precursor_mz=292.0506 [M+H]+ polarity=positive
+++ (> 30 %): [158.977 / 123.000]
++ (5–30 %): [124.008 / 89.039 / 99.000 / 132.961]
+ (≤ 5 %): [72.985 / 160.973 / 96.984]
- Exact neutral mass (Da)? 291.0429
- Candidate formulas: C12H15Cl2NO3 (+1.5 ppm), C9H3F2N9O (+1.6 ppm), C8H13ClF3N3OS (+4.6 ppm); 48 CHNOPSFCl formulas within 10 ppm
- What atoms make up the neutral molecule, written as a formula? C12H15Cl2NO3
- Calculated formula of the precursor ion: C12H16Cl2NO3+
- Ring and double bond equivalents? 5
- What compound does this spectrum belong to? 2-(2,3-dichlorophenyl)-N-(1,3-dihydroxy-2-methylpropan-2-yl)acetamide
- Structure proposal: CC(CO)(CO)NC(=O)Cc1cccc(Cl)c1Cl
- MS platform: Bruker timsTOF Pro 2
- Which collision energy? 60 eV
- CCS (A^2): 159.4
